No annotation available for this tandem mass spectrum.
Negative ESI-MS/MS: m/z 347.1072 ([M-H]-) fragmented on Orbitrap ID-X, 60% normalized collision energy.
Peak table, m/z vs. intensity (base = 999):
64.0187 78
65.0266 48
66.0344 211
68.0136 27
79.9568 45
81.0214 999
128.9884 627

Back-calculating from [M-H]-, 347.1072 + 1.0073 yields a neutral mass of 348.1145 Da.
formula_candidates=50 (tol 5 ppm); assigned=C17H20N2O4S; error=+0.3 ppm; rdbe=9
Assign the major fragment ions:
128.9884 C4H3NO2S-, loss of C13H16NO2
81.0214 C4H3NO-, loss of C13H16NO3S
66.0344 C4H4N-, loss of C13H15NO4S
65.0266 C4H3N-, loss of C13H16NO4S
64.0187 C4H2N-, loss of C13H17NO4S
Our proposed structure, CC(C1CC1)N(Cc1ccccc1)S(=O)(=O)c1c[nH]c(C(=O)O)c1, matches the formula C17H20N2O4S.
